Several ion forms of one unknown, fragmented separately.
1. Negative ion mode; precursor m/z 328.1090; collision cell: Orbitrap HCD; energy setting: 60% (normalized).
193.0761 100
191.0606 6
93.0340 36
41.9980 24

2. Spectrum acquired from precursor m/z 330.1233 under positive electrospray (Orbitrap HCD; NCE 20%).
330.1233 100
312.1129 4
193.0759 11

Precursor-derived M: 329.1163 from 328.1090 as [M-H]-; 329.1160 from 330.1233 as [M+H]+.
formula	C20H15N3O2
fragments	from the [M-H]- precursor, 191.0606 C13H7N2-; 93.0340 C6H5O-; 41.9980 CNO-
smiles	O=C(NNc1c2ccccc2nc2ccccc12)c1ccc(O)cc1
